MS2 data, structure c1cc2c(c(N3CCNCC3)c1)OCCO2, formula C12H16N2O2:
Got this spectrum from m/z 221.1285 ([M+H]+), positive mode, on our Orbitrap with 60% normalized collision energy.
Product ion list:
mass/charge;abundance;assignment
44.049;13;C2H6N+
55.018;15;
70.065;8;C4H8N+
79.054;11;C6H7+
81.033;11;C5H5O+
94.065;13;C6H8N+
104.049;8;C7H6N+
106.065;16;C7H8N+
109.028;21;C6H5O2+
120.044;14;C7H6NO+
122.060;76;C7H8NO+
132.044;6;C8H6NO+
134.060;14;C8H8NO+
136.039;12;C7H6NO2+
136.052;8;C8H8O2+
148.075;6;C9H10NO+
150.055;91;C8H8NO2+
164.070;22;C9H10NO2+
176.071;10;C10H10NO2+
178.086;100;C10H12NO2+
